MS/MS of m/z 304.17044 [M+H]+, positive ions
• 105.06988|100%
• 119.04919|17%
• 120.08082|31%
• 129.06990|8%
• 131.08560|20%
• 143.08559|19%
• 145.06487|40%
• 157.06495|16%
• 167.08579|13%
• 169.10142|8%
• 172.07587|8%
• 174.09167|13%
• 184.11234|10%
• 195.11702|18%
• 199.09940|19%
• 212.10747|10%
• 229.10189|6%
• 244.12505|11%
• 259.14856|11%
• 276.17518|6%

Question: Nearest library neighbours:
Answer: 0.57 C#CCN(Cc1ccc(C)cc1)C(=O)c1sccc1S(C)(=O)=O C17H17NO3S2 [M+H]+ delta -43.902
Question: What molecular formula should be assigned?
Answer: C21H21NO
Question: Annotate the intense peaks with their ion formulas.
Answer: 145.06487 C10H9O+, 143.08559 C11H11+, 131.08560 C10H11+
Question: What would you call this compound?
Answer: Ubiquitin Isopeptidase Inhibitor II, F6
Question: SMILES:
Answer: Cc1ccc(C=C2CNCC(=Cc3ccc(C)cc3)C2=O)cc1
Question: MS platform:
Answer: Orbitrap ID-X
Question: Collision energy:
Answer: NCE 30%
